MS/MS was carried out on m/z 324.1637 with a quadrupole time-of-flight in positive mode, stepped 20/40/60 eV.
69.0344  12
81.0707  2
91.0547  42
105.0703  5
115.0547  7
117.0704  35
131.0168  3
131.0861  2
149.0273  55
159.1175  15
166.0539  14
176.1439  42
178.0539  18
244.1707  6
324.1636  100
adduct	[M+H]+
formula	C17H25NO3S
diagnostic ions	91.0547 = benzyl/tropylium
smiles	CC(CS(C)(=O)=O)C(=O)N1CCC(Cc2ccccc2)C1C
name	1-(3-benzyl-2-methylpyrrolidin-1-yl)-3-methanesulfonyl-2-methylpropan-1-one
